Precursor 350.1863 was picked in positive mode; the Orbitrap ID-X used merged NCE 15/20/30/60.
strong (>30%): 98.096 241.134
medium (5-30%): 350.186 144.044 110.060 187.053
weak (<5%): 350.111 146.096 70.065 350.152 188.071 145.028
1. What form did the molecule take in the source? [M+H]+
2. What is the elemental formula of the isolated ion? C21H24N3O2+
3. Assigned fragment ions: 241.134 C15H17N2O+, 144.044 C9H6NO+, 110.060 C6H8NO+, 98.096 C6H12N+
4. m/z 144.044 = C9H6NO+
5. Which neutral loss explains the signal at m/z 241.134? C6H7NO
6. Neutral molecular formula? C21H23N3O2
7. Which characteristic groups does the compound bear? amide, benzene ring, pyridine, indole, piperidine
8. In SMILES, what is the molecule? Cc1cc(OCC2CCN(C(=O)c3cc4ccccc4[nH]3)CC2)ccn1
